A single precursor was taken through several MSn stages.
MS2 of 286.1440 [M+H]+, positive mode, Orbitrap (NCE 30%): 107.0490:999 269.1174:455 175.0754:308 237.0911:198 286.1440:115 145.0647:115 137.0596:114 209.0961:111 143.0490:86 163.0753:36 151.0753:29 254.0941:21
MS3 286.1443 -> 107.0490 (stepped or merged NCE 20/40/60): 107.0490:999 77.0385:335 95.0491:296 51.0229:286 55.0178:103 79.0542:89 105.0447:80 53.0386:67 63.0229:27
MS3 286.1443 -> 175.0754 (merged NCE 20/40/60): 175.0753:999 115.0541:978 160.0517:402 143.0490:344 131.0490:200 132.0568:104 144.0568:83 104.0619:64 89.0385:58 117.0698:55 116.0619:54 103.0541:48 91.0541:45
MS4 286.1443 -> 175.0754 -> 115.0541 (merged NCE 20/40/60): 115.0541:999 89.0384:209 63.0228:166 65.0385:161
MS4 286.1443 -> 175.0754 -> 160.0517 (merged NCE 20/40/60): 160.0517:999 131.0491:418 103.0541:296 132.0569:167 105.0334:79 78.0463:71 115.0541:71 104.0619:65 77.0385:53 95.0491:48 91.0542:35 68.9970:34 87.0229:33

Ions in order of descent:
C17H20NO3+ -(C10H13NO2)-> C7H7O+
C17H20NO3+ -(C6H9NO)-> C11H11O2+ -(C2H4O2)-> C9H7+
C17H20NO3+ -(C6H9NO)-> C11H11O2+ -(CH3)-> C10H8O2+
Formula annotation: C17H19NO3. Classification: Isoquinolines and derivatives. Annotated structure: COc1cc2c(cc1O)C(Cc1ccc(O)cc1)NCC2. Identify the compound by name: Coclaurine.
